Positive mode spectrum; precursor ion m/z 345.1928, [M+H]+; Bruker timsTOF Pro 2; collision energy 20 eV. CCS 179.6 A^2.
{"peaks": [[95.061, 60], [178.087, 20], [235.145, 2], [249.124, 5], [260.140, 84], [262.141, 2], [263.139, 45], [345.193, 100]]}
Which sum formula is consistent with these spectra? C18H24N4O3
Propose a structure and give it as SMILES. COc1cc(OC)cc(N2CCC(N(C)Cc3ccnn3C)C2=O)c1
Annotated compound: 1-(3,5-dimethoxyphenyl)-3-{methyl[(1-methyl-1H-pyrazol-5-yl)methyl]amino}pyrrolidin-2-one
